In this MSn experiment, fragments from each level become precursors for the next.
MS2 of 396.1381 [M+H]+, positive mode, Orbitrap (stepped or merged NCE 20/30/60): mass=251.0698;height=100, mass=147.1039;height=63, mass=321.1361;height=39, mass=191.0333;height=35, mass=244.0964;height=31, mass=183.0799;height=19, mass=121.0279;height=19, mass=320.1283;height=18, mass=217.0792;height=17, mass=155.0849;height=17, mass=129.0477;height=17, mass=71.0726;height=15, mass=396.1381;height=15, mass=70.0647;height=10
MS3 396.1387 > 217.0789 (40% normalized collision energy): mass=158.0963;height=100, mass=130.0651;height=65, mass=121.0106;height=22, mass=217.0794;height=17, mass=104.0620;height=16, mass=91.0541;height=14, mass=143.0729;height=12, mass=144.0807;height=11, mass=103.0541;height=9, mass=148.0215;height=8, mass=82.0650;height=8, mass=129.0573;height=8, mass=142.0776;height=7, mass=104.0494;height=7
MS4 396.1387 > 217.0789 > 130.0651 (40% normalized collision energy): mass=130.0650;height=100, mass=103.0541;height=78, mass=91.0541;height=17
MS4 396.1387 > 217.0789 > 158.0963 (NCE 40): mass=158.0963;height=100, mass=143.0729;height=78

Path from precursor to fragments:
C21H22N3O3S+ -(C9H9NO3)-> C12H13N2S+ -(CHNS)-> C11H12N+
FORMULA: C21H21N3O3S
SMILES: CCC(CC(c1ccccc1)c1c(O)c2ccccc2oc1=O)=NNC(N)=S
